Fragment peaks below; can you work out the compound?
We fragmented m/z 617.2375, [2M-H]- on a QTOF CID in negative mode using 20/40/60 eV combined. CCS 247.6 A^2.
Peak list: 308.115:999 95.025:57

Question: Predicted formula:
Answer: C16H15N5O2
Question: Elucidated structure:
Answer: Cc1nn(-c2ccccc2)c(C)c1NC(=O)c1ccc(=O)[nH]n1
